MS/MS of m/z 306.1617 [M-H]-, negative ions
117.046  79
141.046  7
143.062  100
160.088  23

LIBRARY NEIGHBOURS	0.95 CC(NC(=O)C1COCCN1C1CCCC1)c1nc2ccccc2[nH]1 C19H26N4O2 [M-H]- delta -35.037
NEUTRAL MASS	307.1685
FORMULA	C19H21N3O
FRAGMENTS	160.088 C9H10N3-; 143.062 C9H7N2-; 141.046 C9H5N2-; 117.046 C7H5N2-
SMILES	CCC(C(=O)NC(C)c1nc2ccccc2[nH]1)c1ccccc1
INSTRUMENT	Bruker timsTOF Pro 2
COLLISION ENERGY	60 eV
CCS	181.9
